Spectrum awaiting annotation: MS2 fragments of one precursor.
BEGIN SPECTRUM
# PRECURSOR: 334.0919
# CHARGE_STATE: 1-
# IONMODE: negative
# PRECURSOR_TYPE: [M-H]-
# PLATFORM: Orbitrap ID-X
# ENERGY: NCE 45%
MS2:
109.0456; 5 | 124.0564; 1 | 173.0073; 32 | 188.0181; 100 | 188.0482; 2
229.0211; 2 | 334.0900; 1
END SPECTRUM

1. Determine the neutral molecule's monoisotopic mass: 335.0991
2. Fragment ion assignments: 188.0181 C7H7FNO2S-, 173.0073 C7H6FO2S-, 109.0456 C7H6F-
3. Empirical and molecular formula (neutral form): C17H18FNO3S
4. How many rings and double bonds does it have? 9
5. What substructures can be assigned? alcohol; sulfonamide; benzene ring; aryl fluoride
6. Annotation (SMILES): Cc1cc(F)ccc1S(=O)(=O)NCC1(O)Cc2ccccc2C1
